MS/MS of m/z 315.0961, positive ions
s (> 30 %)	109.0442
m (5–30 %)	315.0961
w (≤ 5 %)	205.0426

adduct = [M+H]+
neutral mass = 314.0889
formula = C17H15FN2OS
fragments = 205.0426 C10H9N2OS+; 109.0442 C7H6F+
groups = benzene ring; thiophene; pyrimidine; aryl fluoride
smiles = O=c1c2c3c(sc2ncn1Cc1ccc(F)cc1)CCCC3
instrument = Orbitrap ID-X
collision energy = NCE 30
